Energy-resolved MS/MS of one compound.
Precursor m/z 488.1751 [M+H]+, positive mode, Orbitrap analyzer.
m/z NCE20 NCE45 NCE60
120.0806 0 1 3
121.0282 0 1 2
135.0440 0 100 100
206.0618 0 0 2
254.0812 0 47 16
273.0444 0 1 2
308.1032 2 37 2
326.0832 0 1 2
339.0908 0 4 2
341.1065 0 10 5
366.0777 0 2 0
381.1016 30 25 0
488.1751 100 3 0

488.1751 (C26H26N5O3S+) rules the low-energy spectrum, and 135.0440 (C8H7O2+) rules the high-energy one.
1. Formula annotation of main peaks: 381.1016 C19H17N4O3S+, 135.0440 C8H7O2+
2. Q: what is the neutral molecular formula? C26H25N5O3S
3. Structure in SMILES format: COc1ccccc1C(=O)Nc1ccc(-c2nnc(SCC(=O)Nc3ccc(C)cc3)n2C)cc1
